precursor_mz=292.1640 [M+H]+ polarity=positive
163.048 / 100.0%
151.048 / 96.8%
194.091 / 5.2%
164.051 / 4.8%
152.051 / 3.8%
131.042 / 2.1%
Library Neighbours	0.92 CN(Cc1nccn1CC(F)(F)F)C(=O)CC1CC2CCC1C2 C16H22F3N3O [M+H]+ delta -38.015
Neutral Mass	291.1558
Candidate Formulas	C9H22N7O2P (-1.8 ppm), C13H20F3N3O (+3.0 ppm), C11H17N9O (+3.8 ppm), C15H21N3O3 (-5.4 ppm), C16H19F2N3 (+6.9 ppm); 15 CHNOPSFCl formulas within 10 ppm
Formula	C13H20F3N3O
Fragments	194.091 C7H11F3N3+, 163.048 C6H6F3N2+, 151.048 C5H6F3N2+
Smiles	C(=O)(CC(C)(C)C)N(C)Cc1nccn1CC(F)(F)F
Name	N,3,3-trimethyl-N-{[1-(2,2,2-trifluoroethyl)-1H-imidazol-2-yl]methyl}butanamide
Instrument	Bruker timsTOF Pro 2
Collision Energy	40 eV
Ccs	162.6
